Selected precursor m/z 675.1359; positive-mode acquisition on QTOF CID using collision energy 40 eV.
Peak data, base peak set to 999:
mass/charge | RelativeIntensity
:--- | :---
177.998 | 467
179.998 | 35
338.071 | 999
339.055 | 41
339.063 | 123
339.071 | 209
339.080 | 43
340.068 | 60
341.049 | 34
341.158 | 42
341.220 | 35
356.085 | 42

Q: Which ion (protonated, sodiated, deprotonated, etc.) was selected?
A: [2M+H]+
Q: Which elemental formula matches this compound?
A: C16H11N5O2S
Q: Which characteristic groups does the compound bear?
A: amide, benzene ring, furan, thiazole
Q: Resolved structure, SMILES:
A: O=C(Nc1cccc(-c2nnc[nH]2)c1)c1csc(-c2ccoc2)n1
